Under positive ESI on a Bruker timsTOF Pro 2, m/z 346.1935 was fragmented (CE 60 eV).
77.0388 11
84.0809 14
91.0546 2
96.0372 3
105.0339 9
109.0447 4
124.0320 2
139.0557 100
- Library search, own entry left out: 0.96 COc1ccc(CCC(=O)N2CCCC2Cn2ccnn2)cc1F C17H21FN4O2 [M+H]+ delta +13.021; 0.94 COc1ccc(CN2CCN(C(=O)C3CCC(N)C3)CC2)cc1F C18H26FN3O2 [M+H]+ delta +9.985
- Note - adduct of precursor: [M+H]+
- Theoretical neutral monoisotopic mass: 345.1853
- Molecular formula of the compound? C19H24FN3O2
- Peak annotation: 139.0557 C8H8FO+; 109.0447 C7H6F+; 105.0339 C7H5O+; 84.0809 C5H10N+; 77.0388 C6H5+
- Substructure-indicative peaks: 109.0447 = fluorobenzyl, 77.0388 = phenyl
- Structure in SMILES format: n1cc(C)cn1CC1CCCN1C(=O)CCc1ccc(OC)c(F)c1
